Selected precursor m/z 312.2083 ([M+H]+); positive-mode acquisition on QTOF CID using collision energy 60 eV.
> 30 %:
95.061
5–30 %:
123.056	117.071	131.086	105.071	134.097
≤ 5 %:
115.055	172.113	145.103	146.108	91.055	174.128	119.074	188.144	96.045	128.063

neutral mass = 311.1998
precursor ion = C19H26N3O+
formula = C19H25N3O
rdbe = 9
groups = amide, benzene ring, pyrazole
smiles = Cn1cc(CC(=O)N2CCc3ccc(C(C)(C)C)cc3C2)cn1
